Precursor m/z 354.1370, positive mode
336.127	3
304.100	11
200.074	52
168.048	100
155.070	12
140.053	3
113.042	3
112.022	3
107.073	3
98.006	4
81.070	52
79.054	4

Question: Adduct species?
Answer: [M+H]+
Question: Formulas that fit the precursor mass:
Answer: C17H23NO5S (+0.1 ppm), C15H25F2NO2S2 (+0.7 ppm), C14H21F2NO7 (+3.2 ppm), C18H19N5OS (-3.7 ppm); 34 CHNOPSFCl formulas within 5 ppm
Question: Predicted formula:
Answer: C17H23NO5S
Question: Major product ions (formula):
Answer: 200.074 C9H14NO2S+, 168.048 C8H10NOS+, 81.070 C6H9+
Question: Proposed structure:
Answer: CCCc1cc(C(=O)OC)c(NC(=O)C2CCCCC2C(=O)O)s1
Question: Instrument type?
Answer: Orbitrap ID-X
Question: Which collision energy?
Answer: NCE 15/20/60 merged
